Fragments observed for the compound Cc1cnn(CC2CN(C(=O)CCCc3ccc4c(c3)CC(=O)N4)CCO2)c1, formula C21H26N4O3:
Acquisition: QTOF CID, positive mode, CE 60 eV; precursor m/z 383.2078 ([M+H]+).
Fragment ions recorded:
95.061 Th, 12 "C5H7N2+"
100.077 Th, 20 "C5H10NO+"
118.066 Th, 25 "C8H8N+"
121.077 Th, 15 "C7H9N2+"
132.081 Th, 28 "C9H10N+"
139.088 Th, 15 "C7H11N2O+"
146.061 Th, 100 "C9H8NO+"
146.097 Th, 19 "C10H12N+"
156.082 Th, 41 "C11H10N+"
160.077 Th, 21 "C10H10NO+"
174.090 Th, 9
182.129 Th, 24 "C9H16N3O+"
